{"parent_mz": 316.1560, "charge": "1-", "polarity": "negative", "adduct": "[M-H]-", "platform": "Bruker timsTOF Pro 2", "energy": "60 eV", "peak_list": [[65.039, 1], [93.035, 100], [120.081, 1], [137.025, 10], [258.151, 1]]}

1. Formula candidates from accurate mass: C18H23NO4 (+1.8 ppm), C11H20F5N5 (-1.9 ppm), C16H20FN5O (-6.0 ppm), C19H24FNS (+6.1 ppm); 26 CHNOPSFCl formulas within 10 ppm
2. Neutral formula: C18H23NO4
3. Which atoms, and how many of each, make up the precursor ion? C18H22NO4-
4. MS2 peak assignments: 137.025 C7H5O3-, 93.035 C6H5O-
5. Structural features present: ester; amide; phenol; benzene ring
6. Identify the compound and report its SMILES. CC(NC(=O)COC(=O)c1ccccc1O)C1CC2CCC1C2
